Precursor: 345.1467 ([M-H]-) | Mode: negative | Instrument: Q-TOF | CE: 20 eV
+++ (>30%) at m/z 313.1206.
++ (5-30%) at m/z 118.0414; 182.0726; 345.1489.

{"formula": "C19H18N6O", "precursor_ion": "C19H17N6O-", "fragments": "313.1206 C18H13N6-, 182.0726 C11H8N3-, 118.0414 C6H4N3-", "smiles": "COC1CC(c2nc(-c3cccnc3)c[nH]2)N(c2ncccc2C#N)C1", "name": "2-[(2S,4R)-4-methoxy-2-[4-(pyridin-3-yl)-1H-imidazol-2-yl]pyrrolidin-1-yl]pyridine-3-carbonitrile"}
